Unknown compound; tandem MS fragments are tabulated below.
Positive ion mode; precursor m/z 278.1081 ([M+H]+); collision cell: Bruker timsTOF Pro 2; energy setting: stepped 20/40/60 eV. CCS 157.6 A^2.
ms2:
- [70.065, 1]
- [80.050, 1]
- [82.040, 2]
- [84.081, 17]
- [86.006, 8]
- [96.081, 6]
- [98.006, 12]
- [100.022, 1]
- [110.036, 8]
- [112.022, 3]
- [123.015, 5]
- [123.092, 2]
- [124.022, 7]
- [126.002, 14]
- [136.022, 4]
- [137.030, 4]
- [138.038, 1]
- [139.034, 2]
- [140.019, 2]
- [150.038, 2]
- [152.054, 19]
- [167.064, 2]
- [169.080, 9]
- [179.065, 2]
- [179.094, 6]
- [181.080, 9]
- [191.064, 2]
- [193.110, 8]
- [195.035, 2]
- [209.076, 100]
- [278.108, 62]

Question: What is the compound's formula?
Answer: C12H15N5OS
Question: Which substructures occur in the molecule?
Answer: amide; piperidine; thiazole
Question: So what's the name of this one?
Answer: 1-[2-(1,3-thiazol-2-yl)piperidin-1-yl]-2-(1H-1,2,4-triazol-1-yl)ethan-1-one
Question: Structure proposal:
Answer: O=C(Cn1cncn1)N1CCCCC1c1nccs1
